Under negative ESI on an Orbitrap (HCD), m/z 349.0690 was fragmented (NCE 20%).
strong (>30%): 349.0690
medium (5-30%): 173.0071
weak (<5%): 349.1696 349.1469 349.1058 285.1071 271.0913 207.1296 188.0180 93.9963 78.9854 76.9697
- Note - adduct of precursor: [M-H]-
- Formula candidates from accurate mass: C13H19FN2O4S2 (-2.1 ppm), C19H14F4S (+3.0 ppm), C11H19ClN6OS2 (+3.6 ppm); 66 CHNOPSFCl formulas within 5 ppm
- Give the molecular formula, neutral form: C13H19FN2O4S2
- Which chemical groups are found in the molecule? sulfonamide, benzene ring, piperidine, aryl fluoride
- Structure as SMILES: Cc1ccc(S(=O)(=O)N2CCCC(NS(C)(=O)=O)C2)cc1F
